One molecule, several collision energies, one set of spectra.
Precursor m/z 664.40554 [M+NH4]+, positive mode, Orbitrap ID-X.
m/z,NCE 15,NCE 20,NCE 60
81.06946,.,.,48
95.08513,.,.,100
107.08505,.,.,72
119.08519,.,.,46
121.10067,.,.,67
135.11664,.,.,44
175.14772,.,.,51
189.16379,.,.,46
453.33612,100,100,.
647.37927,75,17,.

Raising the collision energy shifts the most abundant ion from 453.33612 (C30H45O3+) to 95.08513 (C7H11+).
- Fragment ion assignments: 647.37927 C36H55O10+, 453.33612 C30H45O3+, 189.16379 C14H21+, 175.14772 C13H19+, 135.11664 C10H15+, 121.10067 C9H13+, 119.08519 C9H11+, 107.08505 C8H11+
- Molecular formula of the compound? C36H54O10
- Biosynthesis-based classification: Terpenoids; Triterpenoids; Oleanane triterpenoids
- SMILES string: CC1(C(=O)O)CCC2(C)CCC3(C)C(=CC(=O)C4C5(C)CCC(OC6OC(C(=O)O)C(O)C(O)C6O)C(C)(C)C5CCC43C)C2C1
- Identity: Monoglucuronylglycyrrhetinic acid
- From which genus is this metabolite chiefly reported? Glycyrrhiza
